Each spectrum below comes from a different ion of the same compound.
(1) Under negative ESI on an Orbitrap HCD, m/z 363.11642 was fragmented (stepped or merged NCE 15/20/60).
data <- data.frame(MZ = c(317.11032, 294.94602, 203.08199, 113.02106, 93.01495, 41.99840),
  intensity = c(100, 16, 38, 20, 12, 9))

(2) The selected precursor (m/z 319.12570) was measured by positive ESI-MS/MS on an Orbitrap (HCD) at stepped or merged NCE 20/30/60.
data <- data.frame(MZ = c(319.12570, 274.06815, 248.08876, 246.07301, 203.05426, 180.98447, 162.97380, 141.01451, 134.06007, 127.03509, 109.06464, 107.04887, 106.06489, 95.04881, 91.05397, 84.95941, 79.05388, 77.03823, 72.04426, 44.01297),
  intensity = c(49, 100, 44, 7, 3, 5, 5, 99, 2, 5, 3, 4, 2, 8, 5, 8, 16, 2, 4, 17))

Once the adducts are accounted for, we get 318.1182 from 363.11642 as [M+HCOO]-, 318.1184 from 319.12570 as [M+H]+.
{"formula": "C17H16F2N2O2", "fragments": "from the [M+HCOO]- precursor, 317.11032 C17H15F2N2O2-, 203.08199 C11H11N2O2-, 113.02106 C6H3F2-, 93.01495 C6H2F-, 41.99840 CNO-", "smiles": "CCNC(=O)c1ccc(C)c(NC(=O)c2cccc(F)c2F)c1"}
